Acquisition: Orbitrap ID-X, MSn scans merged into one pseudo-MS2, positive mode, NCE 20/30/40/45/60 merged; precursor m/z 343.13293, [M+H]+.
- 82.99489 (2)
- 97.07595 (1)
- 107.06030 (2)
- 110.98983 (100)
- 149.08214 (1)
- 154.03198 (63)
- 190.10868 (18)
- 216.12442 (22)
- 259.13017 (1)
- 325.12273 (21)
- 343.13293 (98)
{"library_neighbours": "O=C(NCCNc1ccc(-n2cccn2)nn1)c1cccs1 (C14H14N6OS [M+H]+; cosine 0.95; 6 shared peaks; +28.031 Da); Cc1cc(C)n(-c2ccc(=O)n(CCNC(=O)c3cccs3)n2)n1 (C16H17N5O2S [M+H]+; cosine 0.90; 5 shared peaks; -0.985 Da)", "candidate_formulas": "C16H18N6OS (-1.8 ppm), C10H20ClF5N4O (+3.1 ppm), C10H23ClN6O3S (+4.6 ppm); 37 CHNOPSFCl formulas within 5 ppm", "formula": "C16H18N6OS", "precursor_ion": "C16H19N6OS+", "fragments": "325.12273 C16H17N6S+; 216.12442 C11H14N5+; 190.10868 C9H12N5+; 154.03198 C7H8NOS+; 110.98983 C5H3OS+", "rdbe": "11", "smiles": "Cc1cc(C)n(-c2ccc(NCCNC(=O)c3cccs3)nn2)n1"}
